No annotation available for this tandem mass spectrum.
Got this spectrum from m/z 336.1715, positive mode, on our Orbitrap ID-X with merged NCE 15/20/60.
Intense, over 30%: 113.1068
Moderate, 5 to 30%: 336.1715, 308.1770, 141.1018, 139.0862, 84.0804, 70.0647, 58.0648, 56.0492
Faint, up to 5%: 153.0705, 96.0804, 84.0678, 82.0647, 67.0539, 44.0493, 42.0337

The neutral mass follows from [M+H]+ as 336.1715 - 1.0073 = 335.1642 Da.
formula_candidates=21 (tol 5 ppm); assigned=C17H22FN3O3; error=-0.9 ppm; rdbe=8
Consistent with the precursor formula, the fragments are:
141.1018 C7H13N2O+, loss of C10H10FNO2
139.0862 C7H11N2O+, loss of C10H12FNO2
113.1068 C6H13N2+, loss of C11H10FNO3
84.0804 C5H10N+, loss of C12H13FN2O3
70.0647 C4H8N+, loss of C13H15FN2O3
58.0648 C3H8N+, loss of C14H15FN2O3
56.0492 C3H6N+, loss of C14H17FN2O3
The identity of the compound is COc1ccc(CCNC(=O)N2CCN(C3CC3)C(=O)C2)cc1F, formula C17H22FN3O3.
